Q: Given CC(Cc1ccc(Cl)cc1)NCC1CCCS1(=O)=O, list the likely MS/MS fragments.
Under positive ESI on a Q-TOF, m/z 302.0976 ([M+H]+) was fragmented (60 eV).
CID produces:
# s, over 30%
125.0158
# m, 5 to 30%
89.0387, 98.9999
CCS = 167.0
